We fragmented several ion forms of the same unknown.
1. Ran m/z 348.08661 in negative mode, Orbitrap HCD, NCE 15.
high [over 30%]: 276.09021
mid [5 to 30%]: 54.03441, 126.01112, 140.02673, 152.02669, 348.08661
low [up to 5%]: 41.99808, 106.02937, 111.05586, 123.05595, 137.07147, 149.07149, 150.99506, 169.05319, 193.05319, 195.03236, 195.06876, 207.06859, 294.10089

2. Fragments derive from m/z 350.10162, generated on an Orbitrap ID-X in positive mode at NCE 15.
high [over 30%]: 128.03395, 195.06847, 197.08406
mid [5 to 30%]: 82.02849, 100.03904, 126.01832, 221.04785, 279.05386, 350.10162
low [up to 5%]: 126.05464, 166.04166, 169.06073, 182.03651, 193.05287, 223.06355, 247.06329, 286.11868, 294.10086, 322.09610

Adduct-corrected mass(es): 349.0939 from 348.08661 as [M-H]-, 349.0943 from 350.10162 as [M+H]+.
Anyone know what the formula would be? C15H16ClN5O3
Annotated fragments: from the [M-H]- precursor, 152.02669 C8H7ClN-, 140.02673 C7H7ClN-, 126.01112 C6H5ClN-, 54.03441 C3H4N-
Give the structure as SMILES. O=C(O)Cn1cc(C(=O)N2CCN(c3cccc(Cl)c3)CC2)nn1
